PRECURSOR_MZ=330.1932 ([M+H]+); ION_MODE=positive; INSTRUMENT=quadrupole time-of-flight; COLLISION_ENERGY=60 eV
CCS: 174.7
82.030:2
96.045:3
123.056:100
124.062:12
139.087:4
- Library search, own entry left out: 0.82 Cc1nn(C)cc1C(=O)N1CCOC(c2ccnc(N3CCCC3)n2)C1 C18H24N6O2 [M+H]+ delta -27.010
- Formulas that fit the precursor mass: C9H25ClFN9O (+1.4 ppm), C17H23N5O2 (+2.3 ppm), C14H27ClF3N3 (+4.1 ppm), C12H24ClN9 (+4.9 ppm); 27 CHNOPSFCl formulas within 10 ppm
- Chemical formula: C17H23N5O2
- Fragment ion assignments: 139.087 C7H11N2O+, 123.056 C6H7N2O+, 96.045 C5H6NO+
- Molecular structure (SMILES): Cc1nn(C)cc1C(=O)N1CCC(Oc2cccnc2N(C)C)C1
